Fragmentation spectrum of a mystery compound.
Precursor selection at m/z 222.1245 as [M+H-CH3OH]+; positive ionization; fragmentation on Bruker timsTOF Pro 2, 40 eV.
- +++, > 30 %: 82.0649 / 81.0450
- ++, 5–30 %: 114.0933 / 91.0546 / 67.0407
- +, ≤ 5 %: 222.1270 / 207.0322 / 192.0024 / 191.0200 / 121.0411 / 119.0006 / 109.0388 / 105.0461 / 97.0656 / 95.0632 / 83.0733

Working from [M+H-CH3OH]+: M = 222.1245 + 31.0189 = 253.1434 Da.
Entry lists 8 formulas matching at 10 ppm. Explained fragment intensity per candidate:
C9H20FN3O4 -1.4 ppm, 30%
C12H19N3O3 +3.1 ppm, 88%
C10H24NO4P -3.4 ppm, 30%
C11H24ClNO3 -4.1 ppm, 4%
C7H20ClN7O +6.5 ppm, 28%
Best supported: C12H19N3O3, mass error +3.1 ppm, RDBE 5.
Taking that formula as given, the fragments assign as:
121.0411 C6H5N2O+, loss of C5H11NO
114.0933 C6H12NO+, loss of C5H4N2O
82.0649 C5H8N+, loss of C6H8N2O2
81.0450 C4H5N2+, loss of C7H11NO2
67.0407 C4H5N+, loss of C7H11N2O2
The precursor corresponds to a C12H19N3O3 species with structure O=C(Cc1ccn[nH]1)N1CC(OC)CC1COC.
